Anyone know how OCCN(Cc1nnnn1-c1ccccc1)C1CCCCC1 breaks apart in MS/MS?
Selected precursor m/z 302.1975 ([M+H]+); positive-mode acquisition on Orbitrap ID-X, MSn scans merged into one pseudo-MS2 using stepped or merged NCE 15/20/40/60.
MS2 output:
high, over 30%: 156.1383 [C9H18NO+] 74.0600 [C3H8NO+]
mid, 5 to 30%: 83.0855 [C6H11+] 56.0495 [C3H6N+] 55.0542 [C4H7+]
low, up to 5%: 45.0335 [C2H5O+]
